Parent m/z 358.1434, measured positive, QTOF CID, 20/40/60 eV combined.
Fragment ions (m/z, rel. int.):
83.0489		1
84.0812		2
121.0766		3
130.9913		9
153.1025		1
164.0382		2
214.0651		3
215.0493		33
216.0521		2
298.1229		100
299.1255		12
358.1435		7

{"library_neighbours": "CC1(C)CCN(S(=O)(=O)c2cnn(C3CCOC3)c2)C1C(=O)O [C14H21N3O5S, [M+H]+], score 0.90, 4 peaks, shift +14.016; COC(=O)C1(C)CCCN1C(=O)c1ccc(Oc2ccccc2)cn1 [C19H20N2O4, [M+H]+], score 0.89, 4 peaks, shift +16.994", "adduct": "[M+H]+", "candidate_formulas": "C15H23N3O5S (+0.8 ppm), C10H21ClF5N5O (+1.8 ppm), C17H24ClNO5 (+5.1 ppm), C18H25F2NS2 (-9.9 ppm); 71 CHNOPSFCl formulas within 10 ppm", "formula": "C15H23N3O5S", "precursor_ion": "C15H24N3O5S+", "diagnostic_ions": "84.0812 = tetrahydropyridinium (piperidine type)", "groups": "carboxylic acid, sulfonamide, piperidine, pyrazole", "smiles": "C1COCCC1n1cc(S(=O)(=O)N2CCCCC2CC(=O)O)cn1", "name": "2-(1-{[1-(oxan-4-yl)-1H-pyrazol-4-yl]sulfonyl}piperidin-2-yl)acetic acid"}
